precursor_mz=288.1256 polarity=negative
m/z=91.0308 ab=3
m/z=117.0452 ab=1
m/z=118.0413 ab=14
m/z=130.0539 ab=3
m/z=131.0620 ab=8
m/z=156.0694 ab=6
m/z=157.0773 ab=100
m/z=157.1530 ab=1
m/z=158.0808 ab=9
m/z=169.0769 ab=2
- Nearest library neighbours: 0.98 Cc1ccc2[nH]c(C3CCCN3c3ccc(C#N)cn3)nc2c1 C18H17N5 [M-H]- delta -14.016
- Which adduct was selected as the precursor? [M-H]-
- How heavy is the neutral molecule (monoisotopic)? 289.1327
- Formulas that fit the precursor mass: C17H15N5 (+0.5 ppm), C11H22F3NO2S (+1.9 ppm), C16H20ClN3 (-5.9 ppm), C11H20ClN5O2 (+8.0 ppm), C13H21ClFN3O (-9.8 ppm); 22 CHNOPSFCl formulas within 10 ppm
- Formula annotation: C17H15N5
- Annotated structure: N#Cc1ccc(N2CCCC2c2nc3ccccc3[nH]2)nc1
- Common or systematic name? 6-[2-(1H-1,3-benzodiazol-2-yl)pyrrolidin-1-yl]pyridine-3-carbonitrile
- Instrument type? Bruker timsTOF Pro 2
- CE: 40 eV
- CCS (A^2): 171.9
